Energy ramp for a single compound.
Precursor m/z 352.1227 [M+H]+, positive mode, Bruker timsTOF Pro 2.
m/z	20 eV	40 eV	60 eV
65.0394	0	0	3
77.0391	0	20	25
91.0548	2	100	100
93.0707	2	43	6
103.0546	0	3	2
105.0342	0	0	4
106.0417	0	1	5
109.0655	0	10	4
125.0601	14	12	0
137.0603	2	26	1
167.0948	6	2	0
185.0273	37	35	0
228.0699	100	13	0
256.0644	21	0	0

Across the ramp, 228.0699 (C10H14NO3S+) is the base peak at the low end and 91.0548 (C7H7+) at the high end.
FRAGMENTS	256.0644 C11H14NO4S+; 228.0699 C10H14NO3S+; 185.0273 C8H9O3S+; 137.0603 C8H9O2+; 125.0601 C7H9O2+; 93.0707 C7H9+; 91.0548 C7H7+; 77.0391 C6H5+
FORMULA	C17H21NO5S
SMILES	COc1ccc(C)cc1S(=O)(=O)N1CCOCC1c1ccc(C)o1
